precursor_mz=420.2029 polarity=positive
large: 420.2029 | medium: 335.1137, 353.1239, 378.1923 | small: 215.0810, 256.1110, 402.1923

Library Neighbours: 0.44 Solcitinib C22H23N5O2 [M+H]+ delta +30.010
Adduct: [M+H]+
Candidate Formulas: C23H25N5O3 (-0.3 ppm), C19H29F3N3O2P (+1.6 ppm), C17H31Cl2N7O (-2.6 ppm), C18H34ClN5S2 (+2.9 ppm); 54 CHNOPSFCl formulas within 5 ppm
Formula: C23H25N5O3
Fragments: 402.1923 C23H24N5O2+, 378.1923 C21H24N5O2+, 335.1137 C18H15N4O3+
Neutral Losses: H2O (water) to 402.1923; C2H2O (ketene) to 378.1923; C5H11N (piperidine) to 335.1137
Name: N-(4-ACETAMIDOPHENYL)-2-[3-(PIPERIDINE-1-CARBONYL)-1H-INDAZOL-1-YL]ACETAMIDE
Smiles: CC(=O)Nc1ccc(NC(=O)Cn2nc(C(=O)N3CCCCC3)c3ccccc32)cc1
Instrument: Orbitrap ID-X
Collision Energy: NCE 20
